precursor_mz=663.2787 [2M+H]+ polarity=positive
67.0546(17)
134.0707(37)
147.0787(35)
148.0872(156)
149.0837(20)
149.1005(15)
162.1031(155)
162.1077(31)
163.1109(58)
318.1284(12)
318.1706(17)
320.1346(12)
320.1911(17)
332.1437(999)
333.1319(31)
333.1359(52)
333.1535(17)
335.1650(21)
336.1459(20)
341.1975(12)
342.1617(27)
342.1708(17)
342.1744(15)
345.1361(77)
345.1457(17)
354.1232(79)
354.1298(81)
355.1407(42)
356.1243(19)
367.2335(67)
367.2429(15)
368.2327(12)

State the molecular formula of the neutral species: C17H21N3O2S
Interpreted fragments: 162.1031 C9H12N3+; 148.0872 C8H10N3+; 134.0707 C7H8N3+
Unsaturation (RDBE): 9
Suggested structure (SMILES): Cc1ccc(S(=O)(=O)Cc2nnc(C3CC3)n2C2CC2)c(C)c1
Instrument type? Bruker timsTOF Pro 2
Which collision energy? stepped 20/40/60 eV
Collision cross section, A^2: 254.1
